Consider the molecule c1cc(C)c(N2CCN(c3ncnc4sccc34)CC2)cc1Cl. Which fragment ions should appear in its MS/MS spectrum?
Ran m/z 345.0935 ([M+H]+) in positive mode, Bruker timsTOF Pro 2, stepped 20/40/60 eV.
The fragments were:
# MZ	relative abundance	assignment
345.0941	1000	C17H18ClN4S+
180.0484	47
178.0441	421	C8H8N3S+
164.0281	54	C7H6N3S+
152.0319	63
151.0331	377
137.0173	304	C6H5N2S+
134.0062	59
125.0169	56
124.0184	48
117.0576	59	C8H7N+
110.0062	63
Ion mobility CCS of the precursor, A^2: 184.4
